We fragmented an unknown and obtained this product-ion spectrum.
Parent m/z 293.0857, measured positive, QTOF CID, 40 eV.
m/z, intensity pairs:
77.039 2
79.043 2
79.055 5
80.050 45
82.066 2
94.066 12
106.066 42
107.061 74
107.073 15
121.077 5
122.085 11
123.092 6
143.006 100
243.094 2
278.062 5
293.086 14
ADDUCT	[M+H]+
NEUTRAL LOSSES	CH3 (a methyl radical) to 278.062
FORMULA	C15H14ClFN2O
SMILES	CC(NC(=O)Cc1c(F)cccc1Cl)c1ccncc1
NAME	2-(2-chloro-6-fluorophenyl)-N-[1-(pyridin-4-yl)ethyl]acetamide
